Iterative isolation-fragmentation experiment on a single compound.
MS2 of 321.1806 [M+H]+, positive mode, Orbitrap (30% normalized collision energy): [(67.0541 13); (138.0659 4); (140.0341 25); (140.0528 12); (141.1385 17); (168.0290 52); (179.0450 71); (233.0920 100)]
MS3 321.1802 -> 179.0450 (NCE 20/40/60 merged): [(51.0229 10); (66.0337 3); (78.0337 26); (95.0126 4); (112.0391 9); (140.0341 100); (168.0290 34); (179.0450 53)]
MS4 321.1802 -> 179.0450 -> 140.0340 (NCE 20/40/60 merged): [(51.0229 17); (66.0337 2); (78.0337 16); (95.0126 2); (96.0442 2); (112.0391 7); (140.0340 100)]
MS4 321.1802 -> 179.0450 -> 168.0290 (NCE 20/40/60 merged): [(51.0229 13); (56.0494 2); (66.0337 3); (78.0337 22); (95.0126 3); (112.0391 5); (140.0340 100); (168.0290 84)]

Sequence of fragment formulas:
C17H25N2O4+ -(C9H18O)-> C8H7N2O3+ -(C2HN)-> C6H6NO3+
Assigned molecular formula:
C17H24N2O4
Structure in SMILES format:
CC(C)CCOC1CCN(C(=O)c2ccc(C(=O)O)cn2)CC1
